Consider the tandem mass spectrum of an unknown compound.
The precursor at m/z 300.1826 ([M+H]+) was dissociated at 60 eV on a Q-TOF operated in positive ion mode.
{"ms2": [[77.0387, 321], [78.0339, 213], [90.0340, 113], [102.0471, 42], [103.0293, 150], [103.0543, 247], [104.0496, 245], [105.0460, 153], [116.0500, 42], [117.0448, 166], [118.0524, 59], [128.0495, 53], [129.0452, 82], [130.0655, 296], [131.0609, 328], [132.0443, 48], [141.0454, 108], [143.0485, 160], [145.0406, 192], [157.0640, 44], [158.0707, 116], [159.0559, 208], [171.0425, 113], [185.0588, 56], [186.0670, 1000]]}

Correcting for [M+H]+, the parent compound comes out at 300.1826 - 1.0073 = 299.1753 Da.
Q: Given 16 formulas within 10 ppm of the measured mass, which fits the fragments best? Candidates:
C8H23ClFN9 +1.4 ppm, 34%
C13H22FN5O2 -1.4 ppm, 31%
C16H21N5O +2.4 ppm, 100%
C8H25N7O3S +4.6 ppm, 37%
C11H21F4N5 +6.7 ppm, 34%
Since C16H21N5O explains more fragment intensity than any rival, it was chosen (+2.4 ppm, RDBE 9).
Breaking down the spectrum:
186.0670 C10H8N3O+, loss of C6H14N2
171.0425 C9H5N3O+, loss of C7H17N2
159.0559 C9H7N2O+, loss of C7H15N3
158.0707 C9H8N3+, loss of C7H14N2O
145.0406 C8H5N2O+, loss of C8H17N3
141.0454 C9H5N2+, loss of C7H17N3O
129.0452 C8H5N2+, loss of C8H17N3O
105.0460 C6H5N2+, loss of C10H17N3O
78.0339 C5H4N+, loss of C11H18N4O
Fragment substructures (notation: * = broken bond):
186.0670 *C(=O)c1cn(C)nc1-c1cccnc1
171.0425 *C(=O)c1cn(*)nc1-c1cccnc1
158.0707 *c1cn(C)nc1-c1cccnc1
78.0339 *c1cccnc1
Conclusion: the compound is CC1CN(C)CCN1C(=O)c1cn(C)nc1-c1cccnc1, formula C16H21N5O.
